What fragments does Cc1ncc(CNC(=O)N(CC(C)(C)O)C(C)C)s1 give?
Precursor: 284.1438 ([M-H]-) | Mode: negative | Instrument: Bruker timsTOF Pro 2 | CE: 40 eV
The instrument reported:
S (above 30% of base peak) | 98.007,111.987
M (5-30%) | 114.092
